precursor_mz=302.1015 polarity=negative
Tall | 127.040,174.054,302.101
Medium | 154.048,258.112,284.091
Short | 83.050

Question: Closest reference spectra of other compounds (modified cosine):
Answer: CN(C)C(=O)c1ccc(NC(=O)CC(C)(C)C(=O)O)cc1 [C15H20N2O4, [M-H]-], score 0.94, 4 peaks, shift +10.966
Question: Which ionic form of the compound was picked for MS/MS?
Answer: [M-H]-
Question: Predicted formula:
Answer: C14H16F3NO3
Question: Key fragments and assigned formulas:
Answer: 284.091 C14H13F3NO2-; 258.112 C13H15F3NO-; 174.054 C8H7F3N-; 127.040 C6H7O3-
Question: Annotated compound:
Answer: 2,2-dimethyl-3-{[2-methyl-5-(trifluoromethyl)phenyl]carbamoyl}propanoic acid
Question: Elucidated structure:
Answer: Cc1ccc(C(F)(F)F)cc1NC(=O)CC(C)(C)C(=O)O
Question: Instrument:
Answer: Bruker timsTOF Pro 2
Question: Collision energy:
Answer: 20 eV
Question: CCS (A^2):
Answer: 165.8
